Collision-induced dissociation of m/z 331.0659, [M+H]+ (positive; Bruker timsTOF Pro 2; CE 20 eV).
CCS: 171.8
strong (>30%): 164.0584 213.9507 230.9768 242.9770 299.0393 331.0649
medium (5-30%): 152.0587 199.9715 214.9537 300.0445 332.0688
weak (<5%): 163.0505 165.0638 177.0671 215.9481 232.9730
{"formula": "C13H19BrN2O3", "smiles": "c1(Br)cn(C)c(=O)cc1C(=O)NCC(OC)C(C)C"}
